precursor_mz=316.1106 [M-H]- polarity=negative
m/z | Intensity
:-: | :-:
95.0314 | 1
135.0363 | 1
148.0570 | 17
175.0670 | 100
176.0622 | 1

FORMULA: C16H16FN3O3
FRAGMENTS: 175.0670 C10H8FN2-
NAME: 2-cyclopropyl-2-{[1-(4-fluorophenyl)-4-methyl-1H-pyrazol-3-yl]formamido}acetic acid
SMILES: Cc1cn(-c2ccc(F)cc2)nc1C(=O)NC(C(=O)O)C1CC1
INSTRUMENT: Bruker timsTOF Pro 2
COLLISION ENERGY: 40 eV
CCS: 244.0
